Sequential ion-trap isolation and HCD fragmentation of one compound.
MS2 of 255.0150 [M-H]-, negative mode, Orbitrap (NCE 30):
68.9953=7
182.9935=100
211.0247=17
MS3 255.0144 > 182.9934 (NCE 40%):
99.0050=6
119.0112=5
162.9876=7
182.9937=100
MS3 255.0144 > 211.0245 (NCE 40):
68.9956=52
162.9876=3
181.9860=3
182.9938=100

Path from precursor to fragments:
C8H7ClF3N2O2- -(C3H4O2)-> C5H3ClF3N2-
C8H7ClF3N2O2- -(CO2)-> C7H7ClF3N2-
Formula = C8H8ClF3N2O2
Smiles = C(C)(C(=O)O)n1nc(C(F)(F)F)c(Cl)c1C
